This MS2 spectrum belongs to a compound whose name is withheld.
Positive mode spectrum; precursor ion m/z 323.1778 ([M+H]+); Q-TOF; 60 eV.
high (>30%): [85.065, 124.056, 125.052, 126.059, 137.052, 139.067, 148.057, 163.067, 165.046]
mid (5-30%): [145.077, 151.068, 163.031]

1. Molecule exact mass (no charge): 322.1693
2. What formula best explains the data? C17H23FN2O3
3. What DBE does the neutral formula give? 7
4. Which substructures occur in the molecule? amide; aniline nitrogen; benzene ring; aryl fluoride
5. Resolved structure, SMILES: O=C(Nc1ccc(NCC2CCCO2)c(F)c1)C1CCCCO1
